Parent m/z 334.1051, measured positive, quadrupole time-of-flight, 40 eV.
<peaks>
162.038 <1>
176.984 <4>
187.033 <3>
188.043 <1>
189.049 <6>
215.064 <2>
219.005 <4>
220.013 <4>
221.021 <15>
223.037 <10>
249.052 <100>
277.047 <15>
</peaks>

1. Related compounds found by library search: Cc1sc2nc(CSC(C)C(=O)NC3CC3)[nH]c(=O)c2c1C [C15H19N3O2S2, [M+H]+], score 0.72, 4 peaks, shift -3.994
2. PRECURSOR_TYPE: [M+H]+
3. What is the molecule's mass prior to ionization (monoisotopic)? 333.0970
4. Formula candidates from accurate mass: C16H19N3OS2 (+2.6 ppm), C18H17F2NOS (-6.2 ppm), C11H19F4N3S2 (+6.5 ppm); 72 CHNOPSFCl formulas within 10 ppm
5. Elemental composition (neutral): C16H19N3OS2
6. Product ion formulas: 277.047 C13H13N2OS2+, 249.052 C12H13N2S2+, 221.021 C10H9N2S2+
7. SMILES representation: CC(Sc1ncnc2sc3c(c12)CCCC3)C(=O)NC1CC1
8. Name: N-cyclopropyl-2-{8-thia-4,6-diazatricyclo[7.4.0.0,2,7]trideca-1(9),2,4,6-tetraen-3-ylsulfanyl}propanamide
